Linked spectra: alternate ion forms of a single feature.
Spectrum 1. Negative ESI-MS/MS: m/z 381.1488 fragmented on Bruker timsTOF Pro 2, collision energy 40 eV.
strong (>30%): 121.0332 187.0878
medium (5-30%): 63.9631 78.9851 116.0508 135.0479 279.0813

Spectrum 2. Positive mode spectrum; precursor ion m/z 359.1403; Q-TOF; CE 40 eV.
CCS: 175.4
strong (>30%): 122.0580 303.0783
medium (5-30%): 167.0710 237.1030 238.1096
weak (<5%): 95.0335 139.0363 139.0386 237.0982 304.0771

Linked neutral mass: 336.1506 from 381.1488 as [M+HCOO]-, 336.1511 from 359.1403 as [M+Na]+
Question: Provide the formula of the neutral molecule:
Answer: C17H24N2O3S
Question: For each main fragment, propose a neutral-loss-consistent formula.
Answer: from the [M+Na]+ precursor, 303.0783 C13H16N2NaO3S+, 237.0982 C13H14N2NaO+, 122.0580 C5H9NNaO+, 95.0335 C3H6NNaO+
Question: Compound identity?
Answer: 3-(1H-indol-1-yl)-N-[2-(2-methylpropane-2-sulfonyl)ethyl]propanamide
Question: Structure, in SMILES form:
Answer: n1(CCC(=O)NCCS(=O)(=O)C(C)(C)C)ccc2ccccc21
